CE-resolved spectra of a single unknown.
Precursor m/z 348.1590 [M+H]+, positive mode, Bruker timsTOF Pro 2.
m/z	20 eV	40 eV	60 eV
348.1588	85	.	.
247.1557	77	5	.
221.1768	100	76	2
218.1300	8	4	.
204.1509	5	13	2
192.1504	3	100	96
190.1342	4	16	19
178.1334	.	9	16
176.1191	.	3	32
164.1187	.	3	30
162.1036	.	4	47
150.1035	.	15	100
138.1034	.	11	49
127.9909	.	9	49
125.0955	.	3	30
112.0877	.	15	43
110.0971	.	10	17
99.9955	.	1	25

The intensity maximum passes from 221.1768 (C12H21N4+) at low energy to 150.1035 (C8H12N3+) at high energy.
{"fragments": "247.1557 C13H19N4O+; 221.1768 C12H21N4+; 192.1504 C11H18N3+; 190.1342 C11H16N3+; 178.1334 C10H16N3+; 176.1191 C10H14N3+; 164.1187 C9H14N3+; 150.1035 C8H12N3+", "formula": "C17H22ClN5O", "smiles": "CC(C)c1n[nH]c(C2CN(C(=O)c3cc(Cl)c[nH]3)CC2C2CC2)n1"}
